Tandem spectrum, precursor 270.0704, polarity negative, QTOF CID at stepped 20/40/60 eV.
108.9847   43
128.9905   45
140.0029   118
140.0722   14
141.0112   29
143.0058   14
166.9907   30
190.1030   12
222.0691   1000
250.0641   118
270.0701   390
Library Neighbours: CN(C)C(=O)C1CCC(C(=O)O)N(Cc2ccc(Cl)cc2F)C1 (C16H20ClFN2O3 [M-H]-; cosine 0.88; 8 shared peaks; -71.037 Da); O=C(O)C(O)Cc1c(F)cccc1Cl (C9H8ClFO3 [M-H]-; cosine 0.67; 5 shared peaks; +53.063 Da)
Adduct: [M-H]-
Neutral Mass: 271.0775
Candidate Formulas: C13H15ClFNO2 (+0.5 ppm), C10H16ClF2NO3 (-3.7 ppm), C13H18ClNOS (-7.7 ppm); 25 CHNOPSFCl formulas within 10 ppm
Formula: C13H15ClFNO2
Fragments: 250.0641 C13H13ClNO2-; 222.0691 C12H13ClNO-; 128.9905 C6H3ClF-
Smiles: O=C(O)C1CCCCN1Cc1ccc(Cl)cc1F
Name: 1-[(4-chloro-2-fluorophenyl)methyl]piperidine-2-carboxylic acid
